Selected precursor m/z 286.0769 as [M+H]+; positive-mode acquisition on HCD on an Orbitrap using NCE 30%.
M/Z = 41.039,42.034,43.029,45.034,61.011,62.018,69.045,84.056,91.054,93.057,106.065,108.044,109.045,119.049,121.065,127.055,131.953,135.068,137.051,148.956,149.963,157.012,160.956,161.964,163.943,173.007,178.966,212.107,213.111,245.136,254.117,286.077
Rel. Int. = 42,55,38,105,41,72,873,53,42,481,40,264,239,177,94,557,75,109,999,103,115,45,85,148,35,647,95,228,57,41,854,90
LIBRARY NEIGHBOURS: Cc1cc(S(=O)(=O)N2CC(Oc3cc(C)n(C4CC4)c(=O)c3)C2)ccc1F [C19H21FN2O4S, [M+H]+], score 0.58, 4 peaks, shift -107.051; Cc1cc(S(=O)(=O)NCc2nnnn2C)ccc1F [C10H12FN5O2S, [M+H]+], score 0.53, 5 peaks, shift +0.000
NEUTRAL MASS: 285.0696
FORMULA: C10H12FN5O2S
RDBE: 7
